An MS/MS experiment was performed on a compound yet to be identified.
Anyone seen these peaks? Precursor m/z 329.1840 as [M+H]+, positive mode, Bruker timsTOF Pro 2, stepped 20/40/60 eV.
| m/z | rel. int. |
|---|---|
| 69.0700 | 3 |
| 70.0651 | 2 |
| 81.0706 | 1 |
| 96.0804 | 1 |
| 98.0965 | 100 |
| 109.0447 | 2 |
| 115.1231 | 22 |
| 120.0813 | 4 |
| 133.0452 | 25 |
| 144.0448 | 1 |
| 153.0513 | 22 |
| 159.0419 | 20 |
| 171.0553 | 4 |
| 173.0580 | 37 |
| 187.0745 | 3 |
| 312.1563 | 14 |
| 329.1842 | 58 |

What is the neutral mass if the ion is [M+H]+? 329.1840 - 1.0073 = 328.1767 Da.
34 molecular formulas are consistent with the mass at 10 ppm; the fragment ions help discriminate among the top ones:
C12H29FN4OS2 +0.1 ppm, 85%
C12H29N2O6P +1.2 ppm, 84%
C12H21FN8O2 -1.3 ppm, 85%
C17H23F3N2O +1.4 ppm, 97%
C15H20N8O +2.2 ppm, 90%
m/z 133.0452: C9H6F+ (C17H23F3N2O); unassigned (C15H20N8O).
Selected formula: C17H23F3N2O (error +1.4 ppm, RDBE 6).
Peak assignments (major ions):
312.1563 C17H21F3NO+, loss of ammonia (H3N)
187.0745 C10H10F3+, loss of C7H14N2O
173.0580 C9H8F3+, loss of C8H16N2O
159.0419 C8H6F3+, loss of C9H18N2O
153.0513 C9H7F2+, loss of C8H17FN2O
133.0452 C9H6F+, loss of C8H18F2N2O
120.0813 C8H10N+, loss of C9H14F3NO
115.1231 C6H15N2+, loss of C11H9F3O
98.0965 C6H12N+, loss of C11H12F3NO
Cleaved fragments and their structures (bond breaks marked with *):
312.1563 *C1CCN(C(=O)CC(C)c2cccc(C(F)(F)F)c2)C(C)C1
187.0745 *CC(C)c1cccc(C(F)(F)F)c1
173.0580 *C(C)c1cccc(C(F)(F)F)c1
159.0419 *C(*)c1cccc(C(F)(F)F)c1
Result: 1-(4-amino-2-methylpiperidin-1-yl)-3-[3-(trifluoromethyl)phenyl]butan-1-one | C17H23F3N2O | CC(CC(=O)N1CCC(N)CC1C)c1cccc(C(F)(F)F)c1
